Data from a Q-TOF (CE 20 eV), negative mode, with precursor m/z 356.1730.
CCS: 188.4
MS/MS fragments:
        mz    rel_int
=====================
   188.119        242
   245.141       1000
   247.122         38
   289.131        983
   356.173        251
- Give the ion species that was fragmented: [M-H]-
- Assigned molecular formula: C18H23N5O3
- Assigned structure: o1cc(C(=O)NCC2CCC(=O)N(C)C2c2cnn(C)c2)c(C2CC2)n1
